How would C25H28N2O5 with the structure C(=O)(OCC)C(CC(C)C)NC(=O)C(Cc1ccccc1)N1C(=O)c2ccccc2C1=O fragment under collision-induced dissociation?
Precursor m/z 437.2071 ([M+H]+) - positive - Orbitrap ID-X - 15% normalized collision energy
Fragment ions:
86.0961 -> I=3 <C5H12N+>
250.0859 -> I=100 <C16H12NO2+>
278.0809 -> I=41 <C17H12NO3+>
363.1699 -> I=91 <C22H23N2O3+>
391.1650 -> I=23 <C23H23N2O4+>
437.2069 -> I=13 <C25H29N2O5+>
